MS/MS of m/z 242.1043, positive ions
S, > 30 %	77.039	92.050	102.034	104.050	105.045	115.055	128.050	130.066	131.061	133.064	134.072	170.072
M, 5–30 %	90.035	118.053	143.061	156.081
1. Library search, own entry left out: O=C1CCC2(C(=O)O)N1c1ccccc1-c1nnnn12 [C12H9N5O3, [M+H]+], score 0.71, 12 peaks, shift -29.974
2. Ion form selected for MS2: [M+H]+
3. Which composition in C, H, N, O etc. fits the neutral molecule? C12H11N5O
4. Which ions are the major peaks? 170.072 C10H8N3+, 130.066 C9H8N+, 128.050 C9H6N+, 115.055 C9H7+, 104.050 C7H6N+, 102.034 C7H4N+, 92.050 C6H6N+, 77.039 C6H5+
5. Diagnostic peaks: 77.039 = phenyl
6. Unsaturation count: 10
7. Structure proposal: n12nnnc1-c1ccccc1N1C(=O)CCC12C
8. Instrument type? Bruker timsTOF Pro 2
9. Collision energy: 60 eV
10. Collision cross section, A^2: 149.8
